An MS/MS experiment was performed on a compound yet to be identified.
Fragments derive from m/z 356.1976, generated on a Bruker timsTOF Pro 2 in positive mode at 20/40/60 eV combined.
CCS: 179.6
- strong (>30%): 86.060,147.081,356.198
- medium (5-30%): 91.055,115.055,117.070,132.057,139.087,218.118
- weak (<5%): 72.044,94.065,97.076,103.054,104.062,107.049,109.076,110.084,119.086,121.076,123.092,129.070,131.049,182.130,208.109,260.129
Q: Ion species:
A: [M+H]+
Q: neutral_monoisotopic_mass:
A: 355.1896
Q: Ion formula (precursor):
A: C20H26N3O3+
Q: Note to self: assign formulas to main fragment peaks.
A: 218.118 C13H16NO2+; 147.081 C10H11O+; 139.087 C7H11N2O+; 91.055 C7H7+; 86.060 C4H8NO+
Q: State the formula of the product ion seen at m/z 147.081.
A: C10H11O+
Q: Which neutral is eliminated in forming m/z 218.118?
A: C7H10N2O
Q: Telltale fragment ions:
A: 107.049 = hydroxybenzyl; 91.055 = benzyl/tropylium
Q: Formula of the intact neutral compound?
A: C20H25N3O3
Q: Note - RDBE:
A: 10
Q: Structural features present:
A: amide; methoxy; benzene ring; morpholine; pyrazole
Q: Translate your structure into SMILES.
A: COc1ccc2c(c1)C(C(=O)N1CCOCC1c1c(C)n[nH]c1C)CC2
Q: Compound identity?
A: 3-(3,5-dimethyl-1H-pyrazol-4-yl)-4-(6-methoxy-2,3-dihydro-1H-indene-1-carbonyl)morpholine
